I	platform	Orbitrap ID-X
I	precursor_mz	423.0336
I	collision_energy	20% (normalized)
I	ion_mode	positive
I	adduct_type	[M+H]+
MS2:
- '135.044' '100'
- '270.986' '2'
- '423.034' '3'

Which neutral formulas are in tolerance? C19H16Cl2N2O3S (+1.1 ppm), C9H16ClF5N4O3S2 (-2.2 ppm), C14H16ClN2O9P (-4.4 ppm); 173 CHNOPSFCl formulas within 5 ppm
Assigned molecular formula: C19H16Cl2N2O3S
Interpreted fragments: 135.044 C8H7O2+
Which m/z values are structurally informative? 135.044 = methylenedioxybenzyl or methoxybenzoyl
SMILES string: OCc1cnc(SCc2ccc(Cl)cc2Cl)n1Cc1ccc2c(c1)OCO2
